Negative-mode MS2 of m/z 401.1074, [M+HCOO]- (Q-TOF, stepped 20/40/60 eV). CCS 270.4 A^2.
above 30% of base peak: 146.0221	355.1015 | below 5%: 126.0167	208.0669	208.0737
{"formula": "C15H15F3N4O3", "smiles": "Cc1noc(C2OCCC2CNC(=O)c2ccncc2C(F)(F)F)n1"}
